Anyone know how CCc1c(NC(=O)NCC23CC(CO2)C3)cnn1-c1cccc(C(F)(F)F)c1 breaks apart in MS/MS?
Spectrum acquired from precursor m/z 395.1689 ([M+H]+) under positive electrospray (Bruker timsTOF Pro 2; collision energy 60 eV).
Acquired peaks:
intense, over 30% at m/z 145.0263 [C7H4F3+], 172.0402, 198.0526, 199.0551, 200.0679, 212.0662, 239.0781 [C12H10F3N2+], 282.0857 [C13H11F3N3O+].
Ion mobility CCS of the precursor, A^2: 195.5
